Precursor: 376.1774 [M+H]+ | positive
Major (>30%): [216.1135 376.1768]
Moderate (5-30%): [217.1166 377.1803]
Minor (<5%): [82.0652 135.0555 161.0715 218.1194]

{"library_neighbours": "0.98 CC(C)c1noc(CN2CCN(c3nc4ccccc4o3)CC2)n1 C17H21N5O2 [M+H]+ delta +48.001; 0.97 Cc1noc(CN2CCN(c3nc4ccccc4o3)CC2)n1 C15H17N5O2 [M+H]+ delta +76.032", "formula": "C21H21N5O2", "smiles": "Cc1ccc(-c2noc(CN3CCN(c4nc5ccccc5o4)CC3)n2)cc1", "instrument": "Bruker timsTOF Pro 2", "collision_energy": "20 eV", "ccs": "190.9"}
